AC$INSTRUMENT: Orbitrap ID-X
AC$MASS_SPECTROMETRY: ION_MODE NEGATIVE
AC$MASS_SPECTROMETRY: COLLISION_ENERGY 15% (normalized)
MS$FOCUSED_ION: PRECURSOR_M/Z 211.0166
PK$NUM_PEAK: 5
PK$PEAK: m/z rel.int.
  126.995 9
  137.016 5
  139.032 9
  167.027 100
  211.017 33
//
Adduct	[M-H]-
Neutral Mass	212.0240
Candidate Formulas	C8H11ClF2S (+0.3 ppm), C10H9ClO3 (-0.7 ppm), C8H5FN2O4 (+2.6 ppm), C5H6F2N2O5 (-2.8 ppm), C5H10Cl2N4O (+3.3 ppm); 8 CHNOPSFCl formulas within 5 ppm
Formula	C10H9ClO3
Smiles	O1Cc2cc(Cl)ccc2C1CC(=O)O
